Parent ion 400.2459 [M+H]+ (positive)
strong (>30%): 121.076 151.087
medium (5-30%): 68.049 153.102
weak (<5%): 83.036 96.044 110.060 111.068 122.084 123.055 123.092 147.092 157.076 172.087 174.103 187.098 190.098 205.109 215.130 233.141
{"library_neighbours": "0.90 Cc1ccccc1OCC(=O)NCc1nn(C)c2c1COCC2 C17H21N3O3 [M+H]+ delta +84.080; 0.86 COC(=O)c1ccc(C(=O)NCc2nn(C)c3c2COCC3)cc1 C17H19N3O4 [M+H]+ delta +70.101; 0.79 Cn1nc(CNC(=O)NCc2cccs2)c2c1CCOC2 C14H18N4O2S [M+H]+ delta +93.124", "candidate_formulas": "C18H38ClNO6 (-0.4 ppm), C20H29N7O2 (+0.9 ppm), C25H34FNS (-2.4 ppm); 24 CHNOPSFCl formulas within 5 ppm", "formula": "C20H29N7O2", "smiles": "n1c(C(=O)NC)nc(C)c(C)c1N1CCC(NCc2nn(C)c3c2COCC3)C1", "instrument": "Orbitrap ID-X", "collision_energy": "60% (normalized)"}
